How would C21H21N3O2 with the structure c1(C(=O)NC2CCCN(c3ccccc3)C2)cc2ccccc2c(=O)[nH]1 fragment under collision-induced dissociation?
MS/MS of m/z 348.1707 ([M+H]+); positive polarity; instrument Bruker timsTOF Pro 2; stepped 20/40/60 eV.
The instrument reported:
104.050;117, 118.066;65, 130.066;65, 132.082;174, 144.046;91, 158.097;153, 160.113;999, 348.172;691
